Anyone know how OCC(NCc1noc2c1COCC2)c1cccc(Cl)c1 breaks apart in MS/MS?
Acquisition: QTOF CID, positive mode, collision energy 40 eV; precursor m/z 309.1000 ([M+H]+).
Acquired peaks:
-----
91.0549   41.0 <C7H7+>,
96.0448   7.5 <C5H6NO+>,
101.0389   15.2 <C8H5+>,
102.0468   30.8 <C8H6+>,
113.0155   13.0 <C6H6Cl+>,
119.0495   13.5 <C8H7O+>,
120.0566   6.8,
126.0554   10.8 <C6H8NO2+>,
137.0156   100.0 <C8H6Cl+>,
138.0554   22.9 <C7H8NO2+>,
155.0262   13.4 <C8H8ClO+>,
155.0819   28.3 <C7H11N2O2+>
-----
